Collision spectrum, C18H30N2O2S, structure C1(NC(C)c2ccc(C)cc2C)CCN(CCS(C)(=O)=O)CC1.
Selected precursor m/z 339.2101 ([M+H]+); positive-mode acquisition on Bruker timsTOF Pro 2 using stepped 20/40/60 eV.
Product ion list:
abundant (above 30% of base peak): 133.102
less abundant (5-30%): 91.054; 105.070; 131.086; 207.117; 339.211
low abundance (below 5%): 115.055; 117.070; 118.078; 190.090
